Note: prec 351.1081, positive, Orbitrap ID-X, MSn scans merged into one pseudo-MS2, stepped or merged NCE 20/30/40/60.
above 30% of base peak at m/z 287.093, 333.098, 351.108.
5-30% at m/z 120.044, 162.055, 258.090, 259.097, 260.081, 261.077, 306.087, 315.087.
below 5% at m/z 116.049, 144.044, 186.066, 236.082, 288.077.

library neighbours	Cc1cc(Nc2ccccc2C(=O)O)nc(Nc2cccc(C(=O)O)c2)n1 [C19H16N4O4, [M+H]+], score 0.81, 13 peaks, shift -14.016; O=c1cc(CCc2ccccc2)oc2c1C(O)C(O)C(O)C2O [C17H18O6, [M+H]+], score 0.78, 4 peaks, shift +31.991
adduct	[M+H]+
formula	C18H14N4O4
fragments	333.098 C18H13N4O3+, 315.087 C18H11N4O2+, 287.093 C17H11N4O+, 259.097 C16H11N4+, 120.044 C7H6NO+
neutral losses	H2O (water) to 333.098; H4O2 (two waters) to 315.087
class	Benzene and substituted derivatives / Benzoic acids and derivatives
groups	carboxylic acid; aniline nitrogen; benzene ring; pyrimidine
smiles	O=C(O)c1cccc(Nc2nccc(Nc3ccccc3C(=O)O)n2)c1
name	Bisanilinopyrimidine, 3q
